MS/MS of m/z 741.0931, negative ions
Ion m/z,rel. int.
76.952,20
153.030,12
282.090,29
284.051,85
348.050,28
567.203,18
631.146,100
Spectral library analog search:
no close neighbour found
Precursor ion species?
[M+HCOO]-
Based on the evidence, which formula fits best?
C30H28N6O6S4
Peak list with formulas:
631.146 C30H27N6O6S2-, 153.030 C6H5N2O3-, 76.952 CHS2-
Can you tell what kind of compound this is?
Organoheterocyclic compounds > Indoles and derivatives
Identify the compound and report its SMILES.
CN1C(=O)C23CC4(C56CC78SSC(CO)(C(=O)N7C5Nc5ccccc56)N(C)C8=O)c5ccccc5NC4N2C(=O)C1(CO)SS3
Proper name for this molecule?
Chaetocin
Dominant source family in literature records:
Chaetomiaceae
MS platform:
Orbitrap ID-X
Collision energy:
NCE 15
